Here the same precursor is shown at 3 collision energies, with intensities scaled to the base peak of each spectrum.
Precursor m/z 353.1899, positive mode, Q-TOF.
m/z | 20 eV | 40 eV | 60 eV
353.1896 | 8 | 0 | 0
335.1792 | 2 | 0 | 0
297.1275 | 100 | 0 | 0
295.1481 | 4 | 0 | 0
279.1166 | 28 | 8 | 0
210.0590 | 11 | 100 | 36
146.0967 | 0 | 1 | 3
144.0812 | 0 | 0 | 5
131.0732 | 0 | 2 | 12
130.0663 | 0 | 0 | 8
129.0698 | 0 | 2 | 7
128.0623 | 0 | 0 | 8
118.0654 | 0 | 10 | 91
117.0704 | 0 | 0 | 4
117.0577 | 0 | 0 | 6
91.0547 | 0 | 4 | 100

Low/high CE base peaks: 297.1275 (C14H21N2O3S+) / 91.0547 (C7H7+).
Question: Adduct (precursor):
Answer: [M+H]+
Question: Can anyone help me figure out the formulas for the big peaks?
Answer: 297.1275 C14H21N2O3S+; 279.1166 C14H19N2O2S+; 210.0590 C10H12NO2S+; 131.0732 C9H9N+; 118.0654 C8H8N+; 91.0547 C7H7+
Question: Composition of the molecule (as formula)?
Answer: C18H28N2O3S
Question: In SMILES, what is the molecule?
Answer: CC1(C)CC(NCc2cccc(N3CCCS3(=O)=O)c2)C(C)(C)O1
Question: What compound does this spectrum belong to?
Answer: 2-(3-{[(2,2,5,5-tetramethyloxolan-3-yl)amino]methyl}phenyl)-1lambda6,2-thiazolidine-1,1-dione
